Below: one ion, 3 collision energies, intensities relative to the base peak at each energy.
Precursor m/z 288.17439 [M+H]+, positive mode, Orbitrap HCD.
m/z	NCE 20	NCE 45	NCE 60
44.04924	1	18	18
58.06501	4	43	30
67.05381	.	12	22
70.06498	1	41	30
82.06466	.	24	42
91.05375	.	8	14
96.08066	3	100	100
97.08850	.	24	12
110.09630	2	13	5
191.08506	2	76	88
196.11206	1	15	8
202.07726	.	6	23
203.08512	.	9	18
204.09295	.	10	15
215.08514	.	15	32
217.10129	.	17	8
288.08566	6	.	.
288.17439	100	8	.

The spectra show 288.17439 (C21H22N+) as the strongest signal at low energy, with 96.08066 (C6H10N+) taking its place at high energy.
Q: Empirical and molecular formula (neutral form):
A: C21H21N
Q: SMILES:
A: CN1CCC(=C2c3ccccc3C=Cc3ccccc32)CC1
Q: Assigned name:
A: Cyproheptadine
